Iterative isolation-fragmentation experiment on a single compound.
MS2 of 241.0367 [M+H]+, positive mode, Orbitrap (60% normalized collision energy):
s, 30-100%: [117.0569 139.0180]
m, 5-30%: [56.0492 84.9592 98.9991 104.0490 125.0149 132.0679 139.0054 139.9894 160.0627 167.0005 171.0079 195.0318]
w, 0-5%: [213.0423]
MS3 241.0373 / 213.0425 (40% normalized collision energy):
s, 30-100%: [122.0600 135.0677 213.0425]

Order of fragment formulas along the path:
C10H10ClN2O3+, minus CO gives C9H10ClN2O2+
1. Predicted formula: C10H9ClN2O3
2. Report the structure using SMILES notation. O=C(O)c1cc(N2CCNC2=O)ccc1Cl
